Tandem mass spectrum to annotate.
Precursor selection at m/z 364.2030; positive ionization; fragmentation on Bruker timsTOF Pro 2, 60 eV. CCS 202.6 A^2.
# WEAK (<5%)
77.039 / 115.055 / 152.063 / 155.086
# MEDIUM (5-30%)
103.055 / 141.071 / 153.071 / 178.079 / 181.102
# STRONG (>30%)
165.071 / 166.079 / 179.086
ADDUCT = [M+H]+
PRECURSOR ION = C22H26N3O2+
FORMULA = C22H25N3O2
RDBE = 12
GROUPS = amide; benzene ring
SMILES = CC(C)c1nnc(CCC(=O)NC(C)c2ccc(-c3ccccc3)cc2)o1
